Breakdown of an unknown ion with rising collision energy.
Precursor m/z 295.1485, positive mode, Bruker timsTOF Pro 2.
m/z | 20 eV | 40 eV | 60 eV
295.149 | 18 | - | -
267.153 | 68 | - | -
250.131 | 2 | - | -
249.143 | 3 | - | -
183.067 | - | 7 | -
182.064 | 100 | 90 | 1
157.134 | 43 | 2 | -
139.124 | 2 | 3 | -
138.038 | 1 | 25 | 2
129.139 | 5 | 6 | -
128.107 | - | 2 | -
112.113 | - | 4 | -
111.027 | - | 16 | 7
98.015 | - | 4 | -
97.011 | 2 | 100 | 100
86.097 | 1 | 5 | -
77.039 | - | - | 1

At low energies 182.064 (C9H12NOS+) dominates the spectrum; 97.011 (C5H5S+) does so at high energies.
Q: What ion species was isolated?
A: [M+H]+
Q: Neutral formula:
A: C15H22N2O2S
Q: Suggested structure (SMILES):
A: c1(CCC(=O)N2CCNC(=O)C2CC(C)C)ccsc1
